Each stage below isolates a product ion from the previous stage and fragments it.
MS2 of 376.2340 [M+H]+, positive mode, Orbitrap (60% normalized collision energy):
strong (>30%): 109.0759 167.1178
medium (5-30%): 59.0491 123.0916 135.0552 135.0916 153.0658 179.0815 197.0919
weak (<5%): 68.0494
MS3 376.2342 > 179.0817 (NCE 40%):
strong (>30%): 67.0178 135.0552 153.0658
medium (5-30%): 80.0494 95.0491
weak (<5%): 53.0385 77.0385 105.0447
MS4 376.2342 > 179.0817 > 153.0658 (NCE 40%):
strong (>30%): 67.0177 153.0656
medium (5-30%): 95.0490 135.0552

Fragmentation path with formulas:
C19H30N5O3+ -(C10H19N3O)-> C9H11N2O2+ -(C2H2)-> C7H9N2O2+
{"formula": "C19H29N5O3", "smiles": "COCCn1nc(C)c(CN(C)C(=O)c2n[nH]c3c2CC(C)OC3C)c1C"}
